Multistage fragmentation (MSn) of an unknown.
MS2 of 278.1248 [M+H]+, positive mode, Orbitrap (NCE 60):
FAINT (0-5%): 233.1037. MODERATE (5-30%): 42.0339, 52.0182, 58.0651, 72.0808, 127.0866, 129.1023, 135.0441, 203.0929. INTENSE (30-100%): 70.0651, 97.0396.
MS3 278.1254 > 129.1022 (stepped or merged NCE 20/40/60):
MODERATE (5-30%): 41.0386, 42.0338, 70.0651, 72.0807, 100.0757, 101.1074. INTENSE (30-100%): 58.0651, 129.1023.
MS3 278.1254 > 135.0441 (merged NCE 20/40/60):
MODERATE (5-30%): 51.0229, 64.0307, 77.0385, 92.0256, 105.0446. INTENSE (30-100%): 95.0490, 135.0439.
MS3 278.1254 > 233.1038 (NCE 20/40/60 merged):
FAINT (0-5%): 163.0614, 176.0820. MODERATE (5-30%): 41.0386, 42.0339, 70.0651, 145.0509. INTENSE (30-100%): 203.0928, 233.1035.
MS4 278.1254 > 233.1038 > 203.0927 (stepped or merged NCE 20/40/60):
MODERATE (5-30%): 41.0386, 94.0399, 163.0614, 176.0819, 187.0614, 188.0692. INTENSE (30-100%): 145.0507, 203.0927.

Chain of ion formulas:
C12H16N5O3+ -(C6H3N3O2)-> C6H13N2O+
C12H16N5O3+ -(CH3NO)-> C11H13N4O2+ -(CH2O)-> C10H11N4O+
Which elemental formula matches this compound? C12H15N5O3. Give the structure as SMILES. CC1CN(C(=O)c2nccnc2C(N)=O)CC(=O)N1C.
